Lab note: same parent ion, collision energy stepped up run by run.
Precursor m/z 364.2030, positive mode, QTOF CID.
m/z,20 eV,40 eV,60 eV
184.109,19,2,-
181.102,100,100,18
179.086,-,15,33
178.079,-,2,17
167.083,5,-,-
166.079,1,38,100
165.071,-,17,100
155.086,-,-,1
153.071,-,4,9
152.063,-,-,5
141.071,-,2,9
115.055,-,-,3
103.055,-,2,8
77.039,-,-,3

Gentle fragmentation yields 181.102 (C14H13+) as the main ion, while stronger fragmentation makes 165.071 (C13H9+) the main ion.
Which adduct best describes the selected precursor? [M+H]+
Which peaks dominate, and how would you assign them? 184.109 C8H14N3O2+; 181.102 C14H13+; 179.086 C14H11+; 178.079 C14H10+; 166.079 C13H10+; 165.071 C13H9+
Based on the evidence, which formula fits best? C22H25N3O2
Assigned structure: CC(C)c1nnc(CCC(=O)NC(C)c2ccc(-c3ccccc3)cc2)o1
